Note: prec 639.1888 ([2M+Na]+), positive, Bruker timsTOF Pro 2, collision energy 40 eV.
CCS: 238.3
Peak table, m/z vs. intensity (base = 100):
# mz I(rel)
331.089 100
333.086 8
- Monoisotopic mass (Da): 308.0995
- Molecular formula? C15H17FN2O2S
- Hydrogen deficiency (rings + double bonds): 8
